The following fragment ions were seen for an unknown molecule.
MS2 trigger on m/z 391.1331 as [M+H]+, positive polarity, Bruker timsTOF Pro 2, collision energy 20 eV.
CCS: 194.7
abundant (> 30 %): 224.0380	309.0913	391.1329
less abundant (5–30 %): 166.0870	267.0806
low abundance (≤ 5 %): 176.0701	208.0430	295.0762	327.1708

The [M+H]+ assignment implies a neutral mass of 391.1331 - 1.0073 = 390.1258 Da.
Accurate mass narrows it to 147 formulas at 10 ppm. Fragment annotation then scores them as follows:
C12H22N8O3S2 +0.5 ppm, 100%
C16H23FN2O6S -0.7 ppm, 100%
C19H22N2O5S +2.3 ppm, 100%
C19H22N2O5S and C12H22N8O3S2 explain the fragments about equally well. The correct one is C19H22N2O5S (+2.3 ppm, RDBE 10).
Peak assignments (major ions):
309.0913 C14H17N2O4S+, loss of C5H6O
295.0762 C13H15N2O4S+, loss of C6H8O
267.0806 C12H15N2O3S+, loss of C7H8O2
224.0380 C10H10NO3S+, loss of C9H13NO2
166.0870 C9H12NO2+, loss of C10H11NO3S
The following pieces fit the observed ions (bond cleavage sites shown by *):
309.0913 *C1COCCN1S(=O)(=O)c1ccc2c(c1)CCCC(=O)N2
295.0762 *COCCN(*)S(=O)(=O)c1ccc2c(c1)CCCC(=O)N2
267.0806 *CCN(*)S(=O)(=O)c1ccc2c(c1)CCCC(=O)N2
224.0380 *S(=O)(=O)c1ccc2c(c1)CCCC(=O)N2
Structure: Cc1ccc(C2COCCN2S(=O)(=O)c2ccc3c(c2)CCCC(=O)N3)o1 (C19H22N2O5S).
Note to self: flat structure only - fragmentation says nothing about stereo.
